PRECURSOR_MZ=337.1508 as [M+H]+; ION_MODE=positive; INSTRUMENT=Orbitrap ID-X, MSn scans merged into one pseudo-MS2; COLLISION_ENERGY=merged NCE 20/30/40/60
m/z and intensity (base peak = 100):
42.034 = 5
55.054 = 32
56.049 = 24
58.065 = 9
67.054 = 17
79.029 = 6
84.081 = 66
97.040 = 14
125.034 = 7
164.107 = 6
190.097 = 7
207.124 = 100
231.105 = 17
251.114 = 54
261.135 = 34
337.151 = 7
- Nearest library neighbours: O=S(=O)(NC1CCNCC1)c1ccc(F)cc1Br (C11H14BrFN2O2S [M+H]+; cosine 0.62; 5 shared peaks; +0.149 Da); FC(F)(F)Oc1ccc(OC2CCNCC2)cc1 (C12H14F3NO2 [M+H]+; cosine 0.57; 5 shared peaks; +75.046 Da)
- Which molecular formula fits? C15H20N4O5
- Key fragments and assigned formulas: 251.114 C11H15N4O3+; 207.124 C10H15N4O+; 84.081 C5H10N+
- Are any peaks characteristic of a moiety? 84.081 = tetrahydropyridinium (piperidine type)
- Give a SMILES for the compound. N(C(=O)c1cnc(C(=O)O)cn1)C1CCN(C(=O)CCOC)CC1
